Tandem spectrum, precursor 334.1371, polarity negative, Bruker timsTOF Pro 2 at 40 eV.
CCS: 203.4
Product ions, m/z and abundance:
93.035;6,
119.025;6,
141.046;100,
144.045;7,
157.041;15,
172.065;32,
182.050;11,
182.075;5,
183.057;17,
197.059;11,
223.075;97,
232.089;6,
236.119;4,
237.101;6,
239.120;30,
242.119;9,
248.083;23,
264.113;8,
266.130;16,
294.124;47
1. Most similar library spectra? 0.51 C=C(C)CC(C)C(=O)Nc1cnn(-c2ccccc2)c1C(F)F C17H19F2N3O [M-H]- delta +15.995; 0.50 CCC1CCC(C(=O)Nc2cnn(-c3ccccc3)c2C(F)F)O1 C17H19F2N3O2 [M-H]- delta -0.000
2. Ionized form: [M-H]-
3. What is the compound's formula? C17H19F2N3O2
4. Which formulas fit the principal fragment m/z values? 264.113 C16H14N3O-, 237.101 C15H13N2O-
5. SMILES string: O=C(CCC1CCCO1)Nc1cnn(-c2ccccc2)c1C(F)F
